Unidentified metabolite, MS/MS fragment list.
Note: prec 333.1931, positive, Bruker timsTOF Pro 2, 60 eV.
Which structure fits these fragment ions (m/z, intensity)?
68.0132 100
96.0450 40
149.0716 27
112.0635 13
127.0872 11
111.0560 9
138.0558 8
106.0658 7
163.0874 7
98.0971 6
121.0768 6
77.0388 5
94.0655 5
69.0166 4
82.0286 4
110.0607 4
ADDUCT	[M+H]+
NEUTRAL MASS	332.1848
PRECURSOR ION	C17H25N4O3+
FRAGMENTS	149.0716 C8H9N2O+, 138.0558 C7H8NO2+, 127.0872 C6H11N2O+, 112.0635 C5H8N2O+, 111.0560 C5H7N2O+, 106.0658 C7H8N+, 96.0450 C5H6NO+, 68.0132 C3H2NO+
FORMULA	C17H24N4O3
SMILES	CCc1noc(C)c1C(=O)N1CCCC1c1c(C)nn(C)c1OC
NAME	3-ethyl-4-[2-(5-methoxy-1,3-dimethyl-1H-pyrazol-4-yl)pyrrolidine-1-carbonyl]-5-methyl-1,2-oxazole
